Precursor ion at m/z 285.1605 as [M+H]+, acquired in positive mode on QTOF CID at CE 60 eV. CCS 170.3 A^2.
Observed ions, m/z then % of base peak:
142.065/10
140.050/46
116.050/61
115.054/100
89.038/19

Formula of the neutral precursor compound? C17H20N2O2
Deduced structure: CC1COCCN(C(=O)C2(c3ccc(C#N)cc3)CC2)C1
